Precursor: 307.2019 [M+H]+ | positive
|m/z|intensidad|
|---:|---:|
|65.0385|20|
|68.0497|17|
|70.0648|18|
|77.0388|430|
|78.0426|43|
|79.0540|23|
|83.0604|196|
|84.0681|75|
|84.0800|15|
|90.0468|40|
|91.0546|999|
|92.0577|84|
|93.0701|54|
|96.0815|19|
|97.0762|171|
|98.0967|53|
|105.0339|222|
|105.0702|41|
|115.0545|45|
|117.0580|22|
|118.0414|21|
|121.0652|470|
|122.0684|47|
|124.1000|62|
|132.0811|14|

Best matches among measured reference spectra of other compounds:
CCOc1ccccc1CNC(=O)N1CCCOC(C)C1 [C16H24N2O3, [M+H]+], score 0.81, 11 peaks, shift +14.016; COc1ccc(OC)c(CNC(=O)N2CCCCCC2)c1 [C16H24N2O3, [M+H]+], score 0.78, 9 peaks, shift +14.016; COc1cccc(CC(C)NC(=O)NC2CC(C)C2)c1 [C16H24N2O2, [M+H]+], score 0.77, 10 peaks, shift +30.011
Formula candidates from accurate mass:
C17H26N2O3 (+0.9 ppm), C15H28F2N2S (+1.6 ppm), C15H31O4P (-4.5 ppm); 14 CHNOPSFCl formulas within 10 ppm
Molecular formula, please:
C17H26N2O3
Annotation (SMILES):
COC(C(=O)N1CCN(CC(C)(C)O)CC1)c1ccccc1
Compound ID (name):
1-[4-(2-hydroxy-2-methylpropyl)piperazin-1-yl]-2-methoxy-2-phenylethan-1-one
MS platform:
Bruker timsTOF Pro 2
Which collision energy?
60 eV
Collision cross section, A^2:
173.8
